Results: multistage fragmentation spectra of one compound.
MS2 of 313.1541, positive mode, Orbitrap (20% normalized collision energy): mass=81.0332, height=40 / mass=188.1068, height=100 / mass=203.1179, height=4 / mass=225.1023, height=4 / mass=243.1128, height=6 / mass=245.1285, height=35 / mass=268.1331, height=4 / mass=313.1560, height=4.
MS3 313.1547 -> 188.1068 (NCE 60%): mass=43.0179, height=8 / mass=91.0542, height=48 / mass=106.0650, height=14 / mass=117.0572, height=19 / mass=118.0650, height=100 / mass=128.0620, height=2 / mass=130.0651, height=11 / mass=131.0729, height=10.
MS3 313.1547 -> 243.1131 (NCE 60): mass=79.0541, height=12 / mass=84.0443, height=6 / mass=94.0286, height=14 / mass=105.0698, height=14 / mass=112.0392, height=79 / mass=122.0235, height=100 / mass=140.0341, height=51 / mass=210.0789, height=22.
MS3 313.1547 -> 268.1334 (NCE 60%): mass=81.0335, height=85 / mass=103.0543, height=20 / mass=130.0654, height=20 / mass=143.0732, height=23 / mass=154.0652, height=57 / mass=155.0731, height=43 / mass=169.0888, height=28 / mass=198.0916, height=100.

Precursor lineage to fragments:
C18H21N2O3+ -(C6H7NO2)-> C12H14NO+
C18H21N2O3+ -(C4H6O)-> C14H15N2O2+
C18H21N2O3+ -(CH3NO)-> C17H18NO2+
adduct	[M+H]+
formula	C18H20N2O3
smiles	CC(=O)Nc1ccc(C2(C(=O)NCc3ccco3)CCC2)cc1
name	1-(4-ACETAMIDOPHENYL)-N-[(FURAN-2-YL)METHYL]CYCLOBUTANE-1-CARBOXAMIDE
